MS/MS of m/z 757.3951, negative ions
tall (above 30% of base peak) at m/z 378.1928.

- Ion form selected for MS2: [2M-H]-
- Identify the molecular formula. C21H25N5O2
- Write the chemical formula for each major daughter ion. 378.1928 C21H24N5O2-
- Instrument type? Bruker timsTOF Pro 2
- Which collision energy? 20 eV
- CCS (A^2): 281.2
